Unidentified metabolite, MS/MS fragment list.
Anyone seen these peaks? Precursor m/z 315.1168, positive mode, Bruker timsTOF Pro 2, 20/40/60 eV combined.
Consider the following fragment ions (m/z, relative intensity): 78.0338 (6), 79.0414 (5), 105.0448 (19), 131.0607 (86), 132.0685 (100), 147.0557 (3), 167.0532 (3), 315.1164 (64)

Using [M+H]+, the arithmetic 315.1168 - 1.0073 gives 314.1095 Da for M.
53 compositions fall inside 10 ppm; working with C17H18N2O2S (+2.0 ppm; RDBE 10).
Which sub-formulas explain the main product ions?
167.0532 C9H11OS+, loss of C8H8N2O
132.0685 C8H8N2+, loss of C9H11O2S
131.0607 C8H7N2+, loss of C9H12O2S
Result: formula C17H18N2O2S, SMILES c1ccc2nc(CS(=O)(=O)c3ccc(C(C)C)cc3)cn2c1
